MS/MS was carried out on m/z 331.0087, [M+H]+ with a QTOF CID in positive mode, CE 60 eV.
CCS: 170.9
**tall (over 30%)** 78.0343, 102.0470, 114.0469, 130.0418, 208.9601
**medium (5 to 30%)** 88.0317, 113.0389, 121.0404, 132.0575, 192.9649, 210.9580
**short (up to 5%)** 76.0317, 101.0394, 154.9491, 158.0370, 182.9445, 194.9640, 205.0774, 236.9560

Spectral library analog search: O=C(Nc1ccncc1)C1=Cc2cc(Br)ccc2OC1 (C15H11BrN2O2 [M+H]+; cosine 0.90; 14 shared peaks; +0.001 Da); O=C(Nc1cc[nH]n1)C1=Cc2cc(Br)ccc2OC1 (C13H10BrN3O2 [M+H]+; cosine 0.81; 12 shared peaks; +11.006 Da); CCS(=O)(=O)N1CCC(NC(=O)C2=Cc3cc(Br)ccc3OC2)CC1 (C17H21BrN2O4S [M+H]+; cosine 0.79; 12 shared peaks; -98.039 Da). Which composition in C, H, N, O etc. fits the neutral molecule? C15H11BrN2O2. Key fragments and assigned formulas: 208.9601 C9H6BrO+; 130.0418 C9H6O+; 114.0469 C9H6+. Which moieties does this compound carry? amide; benzene ring; pyridine; aryl bromide. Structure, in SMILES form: O=C(Nc1ccccn1)C1=Cc2cc(Br)ccc2OC1.
